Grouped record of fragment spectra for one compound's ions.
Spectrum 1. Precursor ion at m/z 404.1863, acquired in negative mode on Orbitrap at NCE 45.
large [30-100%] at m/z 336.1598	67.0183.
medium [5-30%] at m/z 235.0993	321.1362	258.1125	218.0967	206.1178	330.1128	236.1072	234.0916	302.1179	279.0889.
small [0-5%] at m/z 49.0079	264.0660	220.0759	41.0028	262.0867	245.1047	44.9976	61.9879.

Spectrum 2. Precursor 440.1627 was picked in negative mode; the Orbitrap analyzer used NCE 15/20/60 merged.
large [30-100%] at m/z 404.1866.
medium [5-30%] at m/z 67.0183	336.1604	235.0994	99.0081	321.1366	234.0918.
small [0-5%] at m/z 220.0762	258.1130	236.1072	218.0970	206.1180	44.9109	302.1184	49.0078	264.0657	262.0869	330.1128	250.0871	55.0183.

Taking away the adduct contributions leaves 405.1936 from 404.1863 as [M-H]-, 405.1933 from 440.1627 as [M+Cl]-.
What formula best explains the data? C25H27NO4. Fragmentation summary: from the [M+Cl]- precursor, 404.1866 C25H26NO4-; 336.1604 C21H22NO3-; 321.1366 C20H19NO3-; 234.0918 C16H12NO-; 67.0183 C4H3O-. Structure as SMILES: c1cccc(C2CC(=O)C3=C(C2)NC(C)=C(C(=O)OCCCC)C3c2ccco2)c1.
